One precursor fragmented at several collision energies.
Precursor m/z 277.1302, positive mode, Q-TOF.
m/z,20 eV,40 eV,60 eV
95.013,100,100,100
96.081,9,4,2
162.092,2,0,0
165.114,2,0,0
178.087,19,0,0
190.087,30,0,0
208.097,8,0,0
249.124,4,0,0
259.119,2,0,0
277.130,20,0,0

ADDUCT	[M+H]+
FRAGMENTS	190.087 C11H12NO2+, 178.087 C10H12NO2+, 95.013 C5H3O2+
FORMULA	C13H16N4O3
SMILES	O=C(c1ccoc1)N1CCCC(O)(Cn2ccnn2)C1
